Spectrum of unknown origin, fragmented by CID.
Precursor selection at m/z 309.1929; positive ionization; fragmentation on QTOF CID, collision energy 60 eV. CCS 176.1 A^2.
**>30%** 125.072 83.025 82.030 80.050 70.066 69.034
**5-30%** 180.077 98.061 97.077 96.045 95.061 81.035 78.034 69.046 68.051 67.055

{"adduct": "[M+H]+", "formula": "C15H24N4O3", "smiles": "n1oc(C2CCN(C(=O)NC3CCCC3OCC)C2)nc1C"}
